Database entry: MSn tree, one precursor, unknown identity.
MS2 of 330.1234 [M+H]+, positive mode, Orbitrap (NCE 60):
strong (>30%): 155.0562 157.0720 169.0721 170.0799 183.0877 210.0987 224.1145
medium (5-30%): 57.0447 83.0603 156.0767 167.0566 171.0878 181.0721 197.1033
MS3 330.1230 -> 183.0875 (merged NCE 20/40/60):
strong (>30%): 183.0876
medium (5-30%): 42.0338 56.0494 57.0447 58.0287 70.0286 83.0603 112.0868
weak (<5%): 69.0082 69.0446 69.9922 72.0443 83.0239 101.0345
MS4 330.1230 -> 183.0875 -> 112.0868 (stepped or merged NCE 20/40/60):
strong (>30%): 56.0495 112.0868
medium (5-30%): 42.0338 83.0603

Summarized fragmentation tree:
C12H20N5O4S+ -(C5H9NO2S)-> C7H11N4O2+
- Elemental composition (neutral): C12H19N5O4S
- What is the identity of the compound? 2-[4-(cyclopropanesulfonyl)piperazin-1-yl]-4,6-dimethoxy-1,3,5-triazine
- Top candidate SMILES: COc1nc(OC)nc(N2CCN(S(=O)(=O)C3CC3)CC2)n1
